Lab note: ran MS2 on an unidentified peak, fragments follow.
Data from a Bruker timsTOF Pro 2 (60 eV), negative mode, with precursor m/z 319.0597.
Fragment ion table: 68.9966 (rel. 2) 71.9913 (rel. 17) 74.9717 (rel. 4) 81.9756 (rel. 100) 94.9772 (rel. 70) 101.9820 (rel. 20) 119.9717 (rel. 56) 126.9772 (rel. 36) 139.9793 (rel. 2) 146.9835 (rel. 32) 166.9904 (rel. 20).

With [M-H]- as the ion type, we get M = 319.0597 + 1.0073 = 320.0670.
Mass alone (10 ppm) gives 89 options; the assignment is C10H11F3N6OS, error +0.8 ppm, RDBE 7.
Interpretation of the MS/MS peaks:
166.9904 C4H2F3N2S-, loss of C6H8N4O
146.9835 C4HF2N2S-, loss of C6H9FN4O
126.9772 C4FN2S-, loss of C6H10F2N4O
81.9756 C3NS-, loss of C7H10F3N5O
Substructures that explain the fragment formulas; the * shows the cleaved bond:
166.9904 *Nc1nc(C(F)(F)F)cs1
81.9756 *c1csc(*)n1
The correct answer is 3-[(4,5-dimethyl-4H-1,2,4-triazol-3-yl)methyl]-1-[4-(trifluoromethyl)-1,3-thiazol-2-yl]urea, C10H11F3N6OS, SMILES Cc1nnc(CNC(=O)Nc2nc(C(F)(F)F)cs2)n1C.
